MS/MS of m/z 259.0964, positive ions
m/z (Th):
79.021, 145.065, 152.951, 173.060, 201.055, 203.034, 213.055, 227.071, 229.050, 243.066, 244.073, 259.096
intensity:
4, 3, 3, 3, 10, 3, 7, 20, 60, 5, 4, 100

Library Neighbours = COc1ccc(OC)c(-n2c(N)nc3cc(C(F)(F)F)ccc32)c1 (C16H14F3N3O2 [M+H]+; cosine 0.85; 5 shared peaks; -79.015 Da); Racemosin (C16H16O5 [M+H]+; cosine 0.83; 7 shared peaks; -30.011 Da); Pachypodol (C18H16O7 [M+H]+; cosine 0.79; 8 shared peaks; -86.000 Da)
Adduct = [M+H]+
Candidate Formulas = C15H14O4 (-0.3 ppm), C8H20ClN2O3P (-3.4 ppm), C9H20Cl2N2O2 (-4.1 ppm); 15 CHNOPSFCl formulas within 5 ppm
Formula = C15H14O4
Name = Xanthoxyletin
Smiles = O=c1ccc2c(OC)c3c(cc2o1)OC(C)(C)C=C3
Main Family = Rutaceae
Instrument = Orbitrap ID-X
Collision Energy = NCE 20/45/60 merged
